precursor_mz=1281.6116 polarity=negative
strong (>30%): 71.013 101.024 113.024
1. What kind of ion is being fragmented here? [M-H]-
2. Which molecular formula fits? C60H98O29
3. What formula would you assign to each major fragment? 113.024 C5H5O3-; 101.024 C4H5O3-; 71.013 C3H3O2-
4. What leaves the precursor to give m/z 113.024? C55H92O26
5. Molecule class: Terpene glycosides
6. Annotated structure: CC1(C)CC2C3=CCC4C5(C)CCC(OC6OC(CO)C(O)C(OC7OC(CO)C(O)C(OC8OC(CO)C(O)C(OC9OC(COC%10OC(CO)C(O)C(O)C%10O)C(O)C(O)C9O)C8O)C7O)C6O)C(C)(C)C5CCC4(C)C3(C)CCC2(C(=O)O)CC1O
7. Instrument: Orbitrap ID-X
8. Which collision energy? stepped or merged NCE 20/45/60
